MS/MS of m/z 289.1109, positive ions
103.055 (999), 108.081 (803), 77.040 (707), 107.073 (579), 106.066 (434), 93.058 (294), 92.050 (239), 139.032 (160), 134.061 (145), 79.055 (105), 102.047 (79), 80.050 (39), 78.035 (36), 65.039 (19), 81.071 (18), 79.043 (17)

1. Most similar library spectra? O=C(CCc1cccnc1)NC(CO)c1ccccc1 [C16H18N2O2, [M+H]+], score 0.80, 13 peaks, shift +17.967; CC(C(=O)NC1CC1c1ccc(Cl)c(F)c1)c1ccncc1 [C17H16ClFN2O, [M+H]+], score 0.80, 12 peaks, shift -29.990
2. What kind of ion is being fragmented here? [M+H]+
3. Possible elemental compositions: C16H17ClN2O (+2.4 ppm), C12H21N2O2PS (-8.7 ppm), C19H13FN2 (-9.2 ppm); 38 CHNOPSFCl formulas within 10 ppm
4. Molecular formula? C16H17ClN2O
5. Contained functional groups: amide, benzene ring, pyridine, aryl chloride
6. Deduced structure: Cc1cnccc1CC(=O)NC(C)c1ccccc1Cl
7. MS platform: Bruker timsTOF Pro 2
8. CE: 60 eV
9. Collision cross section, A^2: 172.1
